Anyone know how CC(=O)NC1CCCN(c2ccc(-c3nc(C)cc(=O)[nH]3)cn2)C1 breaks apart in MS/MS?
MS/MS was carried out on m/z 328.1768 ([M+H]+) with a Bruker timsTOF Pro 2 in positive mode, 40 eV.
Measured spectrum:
84.0811 10 C5H10N+
126.0918 8 C7H12NO+
158.0718 3 C9H8N3+
186.0668 5 C10H8N3O+
186.1029 6 C11H12N3+
203.0932 3 C10H11N4O+
215.0931 30 C11H11N4O+
241.1089 38 C13H13N4O+
269.1403 100 C15H17N4O+
